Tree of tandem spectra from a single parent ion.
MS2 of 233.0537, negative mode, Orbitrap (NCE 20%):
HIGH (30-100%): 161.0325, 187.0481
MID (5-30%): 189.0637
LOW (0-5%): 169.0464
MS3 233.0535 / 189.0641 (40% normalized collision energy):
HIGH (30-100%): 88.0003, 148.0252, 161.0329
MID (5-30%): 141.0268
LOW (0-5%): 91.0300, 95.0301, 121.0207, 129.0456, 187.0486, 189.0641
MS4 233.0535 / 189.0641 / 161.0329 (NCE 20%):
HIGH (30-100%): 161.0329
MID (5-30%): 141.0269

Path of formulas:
C9H8F3N2O2-, minus CO2 gives C8H8F3N2-, minus C2H4 gives C6H4F3N2-
- Adduct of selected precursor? [M-H]-
- Anyone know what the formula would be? C9H9F3N2O2
- Deduced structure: O=C(O)C1CCCn2cc(C(F)(F)F)nc21
